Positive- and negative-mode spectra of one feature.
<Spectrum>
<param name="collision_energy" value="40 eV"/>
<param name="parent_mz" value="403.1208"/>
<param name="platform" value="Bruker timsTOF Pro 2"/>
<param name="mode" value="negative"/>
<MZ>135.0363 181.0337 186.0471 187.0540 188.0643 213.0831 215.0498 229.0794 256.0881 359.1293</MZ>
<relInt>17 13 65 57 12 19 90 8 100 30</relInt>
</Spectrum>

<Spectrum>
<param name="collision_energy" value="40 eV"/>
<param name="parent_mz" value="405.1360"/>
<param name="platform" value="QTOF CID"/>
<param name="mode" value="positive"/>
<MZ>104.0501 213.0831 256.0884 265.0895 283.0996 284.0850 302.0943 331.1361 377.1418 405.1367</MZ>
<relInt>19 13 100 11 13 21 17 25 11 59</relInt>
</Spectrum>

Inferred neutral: 404.1281 from 403.1208 as [M-H]-, 404.1287 from 405.1360 as [M+H]+
FORMULA: C22H17FN4O3
FRAGMENTS: from the [M-H]- precursor, 359.1293 C21H16FN4O-
SMILES: O=C(O)C1CCC(c2nc3cc(F)ccc3c3nc(=O)c(-c4ccccc4)nn23)C1
